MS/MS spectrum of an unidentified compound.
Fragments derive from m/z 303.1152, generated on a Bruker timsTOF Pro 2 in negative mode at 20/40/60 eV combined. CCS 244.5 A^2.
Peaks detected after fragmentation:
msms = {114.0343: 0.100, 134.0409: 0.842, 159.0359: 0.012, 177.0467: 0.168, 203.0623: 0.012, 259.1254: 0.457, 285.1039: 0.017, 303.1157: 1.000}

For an [M-H]- ion, the uncharged species has mass 303.1152 + 1.0073 = 304.1225 Da.
formula_candidates=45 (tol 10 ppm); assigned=C16H17FN2O3; error=+0.5 ppm; rdbe=9
Going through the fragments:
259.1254 C15H16FN2O-, loss of carbon dioxide (CO2)
177.0467 C9H6FN2O-, loss of C7H10O2
134.0409 C8H5FN-, loss of C8H11NO3
114.0343 C8H4N-, loss of C8H12FNO3
Fragment-to-structure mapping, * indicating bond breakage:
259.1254 *C1CCC(C)N(C(=O)c2cc3cc(F)ccc3[nH]2)C1
177.0467 *N(*)C(=O)c1cc2cc(F)ccc2[nH]1
134.0409 *c1cc2cc(F)ccc2[nH]1
114.0343 *c1ccc2[nH]c(*)cc2c1
Structure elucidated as CC1CCC(C(=O)O)CN1C(=O)c1cc2cc(F)ccc2[nH]1; its formula is C16H17FN2O3.
